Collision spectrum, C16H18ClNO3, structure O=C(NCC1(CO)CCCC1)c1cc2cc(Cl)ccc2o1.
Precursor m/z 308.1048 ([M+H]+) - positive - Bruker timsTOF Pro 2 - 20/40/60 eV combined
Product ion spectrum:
{93.0707[3.5] 95.0863[35.0] 123.0005[38.7] 125.0163[10.8] 153.0111[6.1] 178.9903[100.0] 196.0169[65.5] 208.0171[23.5] 290.0945[60.6] 308.1058[17.0]}
Ion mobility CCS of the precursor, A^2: 174.8
